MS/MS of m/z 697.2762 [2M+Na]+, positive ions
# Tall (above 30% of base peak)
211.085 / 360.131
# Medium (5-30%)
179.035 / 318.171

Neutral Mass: 337.1426
Formula: C19H19N3O3
Fragments: 360.131 C19H19N3NaO3+, 211.085 C11H12N2NaO+
Smiles: N(CCc1coc(-c2ccccc2)n1)C(=O)Nc1ccc(OC)cc1
Instrument: Bruker timsTOF Pro 2
Collision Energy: 60 eV
Ccs: 265.5
